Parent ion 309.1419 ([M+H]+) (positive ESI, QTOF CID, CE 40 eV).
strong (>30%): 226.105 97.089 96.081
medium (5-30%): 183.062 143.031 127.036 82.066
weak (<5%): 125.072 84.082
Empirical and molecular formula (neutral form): C16H18F2N2O2. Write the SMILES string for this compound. Cc1cc(CN2CCC(Oc3ccc(F)cc3F)CC2)no1.
